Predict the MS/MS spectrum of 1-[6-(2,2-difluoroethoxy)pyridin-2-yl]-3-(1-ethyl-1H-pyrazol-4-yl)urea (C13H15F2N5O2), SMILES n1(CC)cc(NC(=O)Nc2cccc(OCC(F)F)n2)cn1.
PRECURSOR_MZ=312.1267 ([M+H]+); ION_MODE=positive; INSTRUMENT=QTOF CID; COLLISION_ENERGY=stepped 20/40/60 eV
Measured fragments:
Major (> 30 %):
175.0687; 138.0669; 110.0393
Moderate (5–30 %):
312.1271; 93.0454; 82.0530
Minor (≤ 5 %):
112.0875; 82.0404
